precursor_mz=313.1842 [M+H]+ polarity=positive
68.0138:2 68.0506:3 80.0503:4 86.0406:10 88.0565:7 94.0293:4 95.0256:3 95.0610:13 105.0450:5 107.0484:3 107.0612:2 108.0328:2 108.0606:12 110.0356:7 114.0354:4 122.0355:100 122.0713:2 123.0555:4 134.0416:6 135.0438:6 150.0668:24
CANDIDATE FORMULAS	C17H26ClFN2 (+0.2 ppm), C15H22F2N4O (+2.4 ppm), C8H19F3N10 (+7.4 ppm); 23 CHNOPSFCl formulas within 10 ppm
FORMULA	C15H22F2N4O
FRAGMENTS	150.0668 C7H8N3O+; 134.0416 C5H6F2NO+; 114.0354 C5H5FNO+; 108.0606 C4H8F2N+; 105.0450 C6H5N2+; 94.0293 C5H4NO+; 88.0565 C4H7FN+; 86.0406 C4H5FN+
RDBE	6
SMILES	CCC(C)n1ncc(NC(=O)N2CCC(F)(F)C2)c1C1CC1
INSTRUMENT	Bruker timsTOF Pro 2
COLLISION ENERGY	60 eV
CCS	176.2
